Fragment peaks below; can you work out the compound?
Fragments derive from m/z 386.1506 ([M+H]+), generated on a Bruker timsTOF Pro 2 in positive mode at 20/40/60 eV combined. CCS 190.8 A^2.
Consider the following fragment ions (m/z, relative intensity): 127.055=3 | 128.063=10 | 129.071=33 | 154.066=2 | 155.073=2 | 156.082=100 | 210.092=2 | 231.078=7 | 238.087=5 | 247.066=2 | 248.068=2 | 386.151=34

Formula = C23H19N3O3
Rdbe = 16
Groups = amide; lactam; benzene ring
Smiles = O=C1CN(C(=O)C2CC(=O)N(c3cccc4ccccc34)C2)c2ccccc2N1
Name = 4-[1-(naphthalen-1-yl)-5-oxopyrrolidine-3-carbonyl]-1,2,3,4-tetrahydroquinoxalin-2-one
